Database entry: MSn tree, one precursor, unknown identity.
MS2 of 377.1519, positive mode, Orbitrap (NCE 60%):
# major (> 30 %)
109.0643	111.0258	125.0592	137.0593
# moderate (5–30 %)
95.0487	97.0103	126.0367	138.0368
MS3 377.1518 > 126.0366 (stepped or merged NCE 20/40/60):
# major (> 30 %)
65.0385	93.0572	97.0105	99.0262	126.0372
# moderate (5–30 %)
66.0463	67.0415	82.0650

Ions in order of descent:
C19H25N2O4S+ -(C13H17NO4)-> C6H8NS+
{"adduct": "[M+H]+", "formula": "C19H24N2O4S", "smiles": "COc1cccc(OCC(=O)NCC(c2cccs2)N2CCOCC2)c1"}
